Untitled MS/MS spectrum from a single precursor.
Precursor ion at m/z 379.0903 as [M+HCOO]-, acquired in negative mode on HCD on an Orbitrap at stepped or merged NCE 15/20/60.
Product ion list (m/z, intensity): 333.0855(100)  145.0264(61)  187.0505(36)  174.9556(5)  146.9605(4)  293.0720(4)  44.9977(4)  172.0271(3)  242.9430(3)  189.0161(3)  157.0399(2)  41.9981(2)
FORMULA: C17H13F3N2O2
SMILES: CN1C(=O)Cc2cc(NC(=O)c3ccccc3C(F)(F)F)ccc21
